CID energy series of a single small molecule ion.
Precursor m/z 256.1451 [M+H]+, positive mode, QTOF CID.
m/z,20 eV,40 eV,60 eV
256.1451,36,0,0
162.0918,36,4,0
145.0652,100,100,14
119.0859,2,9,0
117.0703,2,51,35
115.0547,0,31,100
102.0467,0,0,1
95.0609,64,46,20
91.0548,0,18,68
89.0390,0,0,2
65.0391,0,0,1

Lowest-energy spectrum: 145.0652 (C10H9O+) on top. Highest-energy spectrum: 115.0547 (C9H7+) on top.
Fragments: 162.0918 C10H12NO+; 145.0652 C10H9O+; 117.0703 C9H9+; 115.0547 C9H7+; 95.0609 C5H7N2+; 91.0548 C7H7+
Formula: C15H17N3O
Smiles: CC(NC(=O)c1ccc2c(c1)CCC2)c1ncc[nH]1
